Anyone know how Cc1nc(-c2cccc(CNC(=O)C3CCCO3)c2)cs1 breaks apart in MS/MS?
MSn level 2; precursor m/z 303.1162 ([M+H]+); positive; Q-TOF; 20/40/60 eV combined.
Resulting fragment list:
[188.0535]=1.00(C11H10NS+)  [147.0269]=0.39  [303.1170]=0.17(C16H19N2O2S+)  [103.0550]=0.09  [115.0548]=0.03
